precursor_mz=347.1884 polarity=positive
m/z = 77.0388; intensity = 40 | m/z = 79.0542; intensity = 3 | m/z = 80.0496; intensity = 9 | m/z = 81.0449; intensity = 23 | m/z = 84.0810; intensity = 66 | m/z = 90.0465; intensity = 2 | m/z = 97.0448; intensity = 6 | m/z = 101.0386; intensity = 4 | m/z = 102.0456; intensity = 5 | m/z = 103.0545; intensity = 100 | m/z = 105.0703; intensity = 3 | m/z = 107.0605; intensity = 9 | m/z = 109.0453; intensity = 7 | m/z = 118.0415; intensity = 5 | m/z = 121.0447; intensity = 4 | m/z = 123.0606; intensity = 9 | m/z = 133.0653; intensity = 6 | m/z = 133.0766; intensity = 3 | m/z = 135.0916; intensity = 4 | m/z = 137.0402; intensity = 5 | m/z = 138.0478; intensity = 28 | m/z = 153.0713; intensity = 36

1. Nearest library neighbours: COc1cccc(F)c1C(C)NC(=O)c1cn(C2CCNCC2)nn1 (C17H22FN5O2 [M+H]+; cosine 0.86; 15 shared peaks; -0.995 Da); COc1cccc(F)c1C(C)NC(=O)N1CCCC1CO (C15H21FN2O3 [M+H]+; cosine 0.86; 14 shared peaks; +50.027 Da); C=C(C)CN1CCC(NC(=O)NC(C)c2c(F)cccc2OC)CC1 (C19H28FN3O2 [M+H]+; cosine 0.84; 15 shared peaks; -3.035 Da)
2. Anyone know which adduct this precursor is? [M+H]+
3. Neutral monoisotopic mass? 346.1805
4. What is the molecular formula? C18H23FN4O2
5. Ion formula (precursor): C18H24FN4O2+
6. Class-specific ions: 109.0453 = fluorobenzyl; 84.0810 = tetrahydropyridinium (piperidine type); 77.0388 = phenyl
7. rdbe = 9
8. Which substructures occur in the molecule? methoxy; urea; benzene ring; piperidine; pyrazole; aryl fluoride
9. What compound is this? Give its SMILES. COc1cccc(F)c1C(C)NC(=O)N1CCCCC1c1cn[nH]c1
10. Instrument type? Bruker timsTOF Pro 2
11. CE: 60 eV
12. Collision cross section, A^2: 179.1
